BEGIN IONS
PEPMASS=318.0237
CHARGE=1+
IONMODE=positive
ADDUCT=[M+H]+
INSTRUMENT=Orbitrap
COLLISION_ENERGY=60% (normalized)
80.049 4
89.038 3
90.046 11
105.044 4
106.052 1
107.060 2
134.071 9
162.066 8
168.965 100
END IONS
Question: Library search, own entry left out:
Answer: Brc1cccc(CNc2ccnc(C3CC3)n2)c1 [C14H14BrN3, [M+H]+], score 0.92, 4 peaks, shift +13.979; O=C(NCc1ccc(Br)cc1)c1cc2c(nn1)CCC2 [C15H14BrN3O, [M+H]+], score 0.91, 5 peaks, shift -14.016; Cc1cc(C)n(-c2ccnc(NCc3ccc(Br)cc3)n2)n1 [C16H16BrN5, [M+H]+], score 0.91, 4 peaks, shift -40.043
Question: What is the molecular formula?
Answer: C14H12BrN3O
Question: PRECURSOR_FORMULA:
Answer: C14H13BrN3O+
Question: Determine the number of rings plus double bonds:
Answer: 10
Question: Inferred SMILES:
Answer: Brc1ccc(CNc2cc(-c3ccco3)[nH]n2)cc1
Question: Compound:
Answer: N-(4-bromobenzyl)-N-[3-(2-furyl)-1H-pyrazol-5-yl]amine
